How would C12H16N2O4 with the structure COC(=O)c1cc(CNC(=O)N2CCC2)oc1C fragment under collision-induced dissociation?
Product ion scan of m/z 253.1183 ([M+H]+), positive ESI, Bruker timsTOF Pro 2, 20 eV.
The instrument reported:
153.0555 100
84.0442 46
121.0290 33
153.0651 16
113.0712 10
129.1133 4
